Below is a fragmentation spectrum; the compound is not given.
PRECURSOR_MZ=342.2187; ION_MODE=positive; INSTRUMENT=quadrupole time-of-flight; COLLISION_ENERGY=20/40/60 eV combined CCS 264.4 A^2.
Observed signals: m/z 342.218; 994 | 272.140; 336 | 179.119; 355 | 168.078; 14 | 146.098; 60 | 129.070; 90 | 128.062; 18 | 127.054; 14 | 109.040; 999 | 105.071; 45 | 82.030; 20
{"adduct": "[M+H]+", "neutral_mass": "341.2103", "formula": "C20H27N3O2", "groups": "amide; alcohol; benzene ring; pyrrolidine; pyrazole", "smiles": "CCC(CC)n1ncc(C(=O)N2CC(O)CC2c2ccccc2)c1C"}
